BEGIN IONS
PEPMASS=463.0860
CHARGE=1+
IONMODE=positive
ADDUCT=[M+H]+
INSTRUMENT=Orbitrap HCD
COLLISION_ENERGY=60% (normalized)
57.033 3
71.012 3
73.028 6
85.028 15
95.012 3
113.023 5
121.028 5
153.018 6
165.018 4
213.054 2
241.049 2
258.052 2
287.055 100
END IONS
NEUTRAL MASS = 462.0798
PRECURSOR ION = C21H19O12+
FRAGMENTS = 287.055 C15H11O6+, 153.018 C7H5O4+, 113.023 C5H5O3+, 85.028 C4H5O2+, 73.028 C3H5O2+
NEUTRAL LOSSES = C6H8O6 (an anhydro-hexuronic acid) to 287.055
DIAGNOSTIC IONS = 153.018 = flavonoid A-ring RDA ion (1,3A+)
FORMULA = C21H18O12
RDBE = 13
CLASS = Phenylpropanoids and polyketides / Flavonoids
NP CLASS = Shikimates and Phenylpropanoids; Flavonoids; Flavonols
GROUPS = carboxylic acid; phenol; alcohol; glycoside; benzene ring
SMILES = O=C(O)C1OC(Oc2c(-c3ccc(O)cc3)oc3cc(O)cc(O)c3c2=O)C(O)C(O)C1O
NAME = Kaempferol 3-O-glucuronide
